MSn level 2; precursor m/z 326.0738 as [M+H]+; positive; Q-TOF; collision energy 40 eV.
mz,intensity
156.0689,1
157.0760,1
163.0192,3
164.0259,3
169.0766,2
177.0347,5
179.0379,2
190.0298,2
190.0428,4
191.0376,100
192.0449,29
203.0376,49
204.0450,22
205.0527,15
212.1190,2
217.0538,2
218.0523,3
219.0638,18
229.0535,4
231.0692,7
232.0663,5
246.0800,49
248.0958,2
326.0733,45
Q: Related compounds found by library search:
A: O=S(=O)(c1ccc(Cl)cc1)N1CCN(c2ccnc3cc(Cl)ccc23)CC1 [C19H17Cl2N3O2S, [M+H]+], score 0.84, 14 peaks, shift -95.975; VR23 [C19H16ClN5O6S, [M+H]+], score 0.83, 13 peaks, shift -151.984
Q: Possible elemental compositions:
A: C20H11N3S (-2.6 ppm), C10H16ClN3O7 (-3.6 ppm), C14H16ClN3O2S (+4.1 ppm), C11H12ClN7O3 (-7.7 ppm); 79 CHNOPSFCl formulas within 10 ppm
Q: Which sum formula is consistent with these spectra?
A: C14H16ClN3O2S
Q: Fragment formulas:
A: 246.0800 C13H13ClN3+; 231.0692 C13H12ClN2+; 205.0527 C11H10ClN2+; 203.0376 C11H8ClN2+; 191.0376 C10H8ClN2+
Q: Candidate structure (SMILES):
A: CS(=O)(=O)NC1CCN(c2ccnc3ccc(Cl)cc23)C1
